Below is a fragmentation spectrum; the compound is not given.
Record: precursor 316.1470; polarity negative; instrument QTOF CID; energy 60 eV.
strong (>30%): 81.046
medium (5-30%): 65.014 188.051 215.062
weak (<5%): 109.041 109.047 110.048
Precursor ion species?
[M-H]-
Identify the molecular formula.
C17H20FN3O2
Report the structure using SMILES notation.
Cc1cc(C(=O)N(Cc2cccc(F)c2)CC2CCCO2)[nH]n1
